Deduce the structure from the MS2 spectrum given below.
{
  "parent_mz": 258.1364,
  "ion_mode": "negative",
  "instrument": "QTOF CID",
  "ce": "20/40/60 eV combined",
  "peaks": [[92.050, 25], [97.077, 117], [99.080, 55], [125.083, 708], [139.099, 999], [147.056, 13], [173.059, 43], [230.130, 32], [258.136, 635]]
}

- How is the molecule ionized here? [M-H]-
- Top-ranked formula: C13H17N5O
- Deduced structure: CC(C)(C)c1nnnn1CC(=O)Nc1ccccc1
